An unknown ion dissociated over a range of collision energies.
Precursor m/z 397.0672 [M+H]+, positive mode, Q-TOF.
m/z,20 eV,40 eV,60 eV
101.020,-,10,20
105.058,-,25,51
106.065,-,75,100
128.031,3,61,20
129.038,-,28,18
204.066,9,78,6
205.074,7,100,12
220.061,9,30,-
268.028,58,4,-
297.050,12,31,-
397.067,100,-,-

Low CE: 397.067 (C17H15F2N2O5S+) most intense. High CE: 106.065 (C7H8N+) most intense.
FORMULA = C17H14F2N2O5S
SMILES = N1(c2ccc(S(=O)(=O)Nc3ccc(F)cc3F)cc2)CC(C(=O)O)CC1=O
